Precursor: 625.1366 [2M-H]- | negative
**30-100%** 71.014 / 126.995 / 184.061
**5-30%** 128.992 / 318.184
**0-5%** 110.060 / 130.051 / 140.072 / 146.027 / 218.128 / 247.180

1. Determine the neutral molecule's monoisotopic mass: 313.0717
2. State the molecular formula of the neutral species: C14H16ClNO5
3. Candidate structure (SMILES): O1CCN(C(=O)CCOc2ccc(Cl)cc2)C(C(=O)O)C1
4. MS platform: Bruker timsTOF Pro 2
5. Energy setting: 60 eV
6. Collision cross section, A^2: 236.7
